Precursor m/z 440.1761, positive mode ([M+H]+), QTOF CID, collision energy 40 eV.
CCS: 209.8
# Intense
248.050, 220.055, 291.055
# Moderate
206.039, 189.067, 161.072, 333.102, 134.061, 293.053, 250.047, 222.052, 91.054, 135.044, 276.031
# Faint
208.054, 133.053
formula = C22H25N5O3S
smiles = COc1ccc(-c2nnc(SCC(=O)NC(=O)NCc3ccccc3)n2C(C)C)cc1
name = 1-benzyl-3-(2-{[5-(4-methoxyphenyl)-4-(propan-2-yl)-4H-1,2,4-triazol-3-yl]sulfanyl}acetyl)urea
